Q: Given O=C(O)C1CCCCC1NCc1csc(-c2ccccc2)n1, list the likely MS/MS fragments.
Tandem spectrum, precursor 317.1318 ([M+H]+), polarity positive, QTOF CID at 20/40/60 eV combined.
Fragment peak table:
m/z (Th) | 70.996 | 81.070 | 104.050 | 109.066 | 174.038 | 191.065 | 299.122 | 317.133
Rel. Int. | 0.06 | 0.03 | 0.14 | 0.06 | 1.00 | 0.05 | 0.20 | 0.59
annotation | - | C6H9+ | C7H6N+ | C7H9O+ | C10H8NS+ | C10H11N2S+ | C17H19N2OS+ | C17H21N2O2S+
Ion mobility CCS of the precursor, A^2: 175.9
